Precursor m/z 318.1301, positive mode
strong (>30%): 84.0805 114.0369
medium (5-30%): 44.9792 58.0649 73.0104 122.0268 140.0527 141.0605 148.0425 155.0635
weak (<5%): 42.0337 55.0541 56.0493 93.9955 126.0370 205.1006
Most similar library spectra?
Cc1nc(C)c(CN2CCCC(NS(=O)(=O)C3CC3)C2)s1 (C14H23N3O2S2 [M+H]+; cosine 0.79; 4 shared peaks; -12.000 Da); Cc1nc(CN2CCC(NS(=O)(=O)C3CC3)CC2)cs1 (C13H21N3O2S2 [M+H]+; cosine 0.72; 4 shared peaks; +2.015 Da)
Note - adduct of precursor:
[M+H]+
What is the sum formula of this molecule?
C13H23N3O2S2
Structurally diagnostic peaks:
84.0805 = tetrahydropyridinium (piperidine type)
Which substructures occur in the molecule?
sulfonamide; piperidine; thiazole
Compound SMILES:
Cc1nc(C)c(C(C)N(C)S(=O)(=O)N2CCCCC2)s1
Compound:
N-[1-(2,4-dimethyl-1,3-thiazol-5-yl)ethyl]-N-methylpiperidine-1-sulfonamide
MS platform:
Orbitrap ID-X
Which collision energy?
NCE 60
